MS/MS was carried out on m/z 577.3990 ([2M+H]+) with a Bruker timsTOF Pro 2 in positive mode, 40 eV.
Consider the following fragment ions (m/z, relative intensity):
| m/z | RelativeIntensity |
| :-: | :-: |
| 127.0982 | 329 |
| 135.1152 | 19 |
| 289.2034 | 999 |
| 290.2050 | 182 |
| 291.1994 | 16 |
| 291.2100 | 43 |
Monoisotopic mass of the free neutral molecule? 288.1950
Precursor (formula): C32H49N8O2+
Fragment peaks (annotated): 289.2034 C16H25N4O+, 127.0982 C5H11N4+
What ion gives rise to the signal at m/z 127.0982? C5H11N4+
State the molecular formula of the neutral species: C16H24N4O
Compound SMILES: CCn1cnnc1CNC(=O)C1C2CC3CC(C2)CC1C3
What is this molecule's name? N-[(4-ethyl-4H-1,2,4-triazol-3-yl)methyl]adamantane-2-carboxamide
